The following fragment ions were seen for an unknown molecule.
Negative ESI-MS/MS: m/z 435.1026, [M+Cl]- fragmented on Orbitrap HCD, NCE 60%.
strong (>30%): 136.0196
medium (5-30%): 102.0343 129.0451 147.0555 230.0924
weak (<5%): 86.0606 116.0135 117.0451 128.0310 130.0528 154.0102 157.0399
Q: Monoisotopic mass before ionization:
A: 400.1347
Q: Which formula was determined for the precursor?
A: C20H18ClF2N4O3-
Q: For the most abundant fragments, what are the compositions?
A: 230.0924 C12H12N3O2-; 147.0555 C8H7N2O-; 129.0451 C8H5N2-; 117.0451 C7H5N2-; 116.0135 C7H2NO-; 102.0343 C7H4N-
Q: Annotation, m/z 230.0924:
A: C12H12N3O2-
Q: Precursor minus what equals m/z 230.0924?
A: C8H6ClF2NO
Q: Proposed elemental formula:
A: C20H18F2N4O3
Q: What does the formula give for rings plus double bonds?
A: 13
Q: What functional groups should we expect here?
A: amide, benzene ring, morpholine, pyrazole, aryl fluoride
Q: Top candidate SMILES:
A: O=C(Cn1nc(C(=O)N2CCOCC2)c2ccccc21)Nc1ccc(F)cc1F
Q: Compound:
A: N-(2,4-DIFLUOROPHENYL)-2-[3-(MORPHOLINE-4-CARBONYL)-1H-INDAZOL-1-YL]ACETAMIDE
